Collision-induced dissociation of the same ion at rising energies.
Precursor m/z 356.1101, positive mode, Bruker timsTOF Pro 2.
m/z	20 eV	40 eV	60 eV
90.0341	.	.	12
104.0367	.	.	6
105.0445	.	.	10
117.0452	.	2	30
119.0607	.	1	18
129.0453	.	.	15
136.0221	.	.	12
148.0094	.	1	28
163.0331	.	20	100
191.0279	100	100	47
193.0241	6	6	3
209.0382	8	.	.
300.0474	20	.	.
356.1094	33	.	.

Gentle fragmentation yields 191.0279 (C9H7N2OS+) as the main ion, while stronger fragmentation makes 163.0331 (C8H7N2S+) the main ion.
The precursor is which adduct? [M+H]+. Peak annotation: 300.0474 C11H14N3O3S2+, 191.0279 C9H7N2OS+, 163.0331 C8H7N2S+, 148.0094 C7H4N2S+, 129.0453 C8H5N2+, 119.0607 C7H7N2+, 117.0452 C7H5N2+. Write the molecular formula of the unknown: C15H21N3O3S2. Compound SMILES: O=S(=O)(CCNC(=O)c1nc(SC)n2ccccc12)C(C)(C)C.
